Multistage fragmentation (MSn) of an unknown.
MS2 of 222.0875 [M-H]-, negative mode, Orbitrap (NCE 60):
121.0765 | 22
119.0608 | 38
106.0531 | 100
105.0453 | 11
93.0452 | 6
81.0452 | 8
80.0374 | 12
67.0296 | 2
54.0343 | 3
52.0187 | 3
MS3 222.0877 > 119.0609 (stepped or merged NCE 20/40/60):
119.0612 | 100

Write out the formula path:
C10H12N3O3- -(C3H5NO3)-> C7H7N2-
Formula: C10H13N3O3
Smiles: CN1C(=O)CC(C(=O)O)C1c1ccnn1C
